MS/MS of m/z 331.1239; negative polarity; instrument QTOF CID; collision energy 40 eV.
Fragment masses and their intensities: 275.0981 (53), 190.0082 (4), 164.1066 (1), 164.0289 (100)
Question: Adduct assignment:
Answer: [M-H]-
Question: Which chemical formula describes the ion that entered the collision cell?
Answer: C16H19N4O2S-
Question: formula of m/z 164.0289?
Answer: C7H6N3S-
Question: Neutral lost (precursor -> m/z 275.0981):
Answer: C3H4O
Question: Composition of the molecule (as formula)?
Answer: C16H20N4O2S
Question: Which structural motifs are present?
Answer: amide, piperidine, thiophene, pyrazole
Question: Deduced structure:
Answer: CCC(=O)N1CCCCC1C(=O)Nc1cc(-c2cccs2)n[nH]1
